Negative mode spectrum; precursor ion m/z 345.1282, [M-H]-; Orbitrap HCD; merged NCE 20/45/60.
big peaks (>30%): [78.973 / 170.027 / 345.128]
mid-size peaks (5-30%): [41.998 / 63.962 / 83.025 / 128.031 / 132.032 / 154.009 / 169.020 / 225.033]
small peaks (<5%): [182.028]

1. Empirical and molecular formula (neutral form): C18H22N2O3S
2. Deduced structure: C(Cc1ccc(S(N)(=O)=O)cc1)NC(=O)C(CC)c1ccccc1
